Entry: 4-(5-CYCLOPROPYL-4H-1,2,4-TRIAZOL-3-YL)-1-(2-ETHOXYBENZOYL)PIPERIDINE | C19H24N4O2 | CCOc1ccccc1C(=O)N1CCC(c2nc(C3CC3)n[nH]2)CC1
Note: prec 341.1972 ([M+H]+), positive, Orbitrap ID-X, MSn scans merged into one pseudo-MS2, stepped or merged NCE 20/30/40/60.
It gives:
# Peak m/z;intensity [%]
341.197;51
149.059;100
131.049;25
121.065;63
121.039;13
121.028;80
111.044;8
105.045;6
103.054;46
95.049;23
93.070;12
93.033;9
91.054;10
77.038;35
65.038;90
51.023;28
